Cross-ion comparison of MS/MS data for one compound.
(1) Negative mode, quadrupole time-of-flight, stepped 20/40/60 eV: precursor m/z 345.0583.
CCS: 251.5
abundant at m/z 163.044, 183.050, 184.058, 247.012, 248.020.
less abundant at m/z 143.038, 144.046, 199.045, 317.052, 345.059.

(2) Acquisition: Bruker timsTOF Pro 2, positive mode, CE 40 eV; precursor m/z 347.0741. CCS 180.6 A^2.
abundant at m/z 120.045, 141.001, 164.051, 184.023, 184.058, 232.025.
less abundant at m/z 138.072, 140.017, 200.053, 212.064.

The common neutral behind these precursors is 346.0656 from 345.0583 as [M-H]-, 346.0668 from 347.0741 as [M+H]+.
Q: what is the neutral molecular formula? C11H12F2N6O3S. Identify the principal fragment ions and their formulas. from the [M+H]+ precursor, 232.025 C9H8F2NO2S+, 184.058 C9H8F2NO+. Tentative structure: c1(S(=O)(=O)Nc2nnn(C)n2)ccc(NC(=O)C(C)(F)F)cc1.
